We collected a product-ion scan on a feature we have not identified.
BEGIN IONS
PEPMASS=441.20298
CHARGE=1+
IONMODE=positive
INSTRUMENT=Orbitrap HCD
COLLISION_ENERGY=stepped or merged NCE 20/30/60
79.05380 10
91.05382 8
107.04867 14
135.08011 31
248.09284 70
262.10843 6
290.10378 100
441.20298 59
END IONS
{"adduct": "[M+H]+", "neutral_mass": "440.1961", "precursor_ion": "C25H25N6O2+", "diagnostic_ions": "91.05382 = benzyl/tropylium", "formula": "C25H24N6O2", "groups": "amide, benzene ring, pyrazole", "smiles": "n12ccn3nc(-c4ccccc4)cc3c1nnc2CCC(=O)NCc1cccc(OCC)c1"}
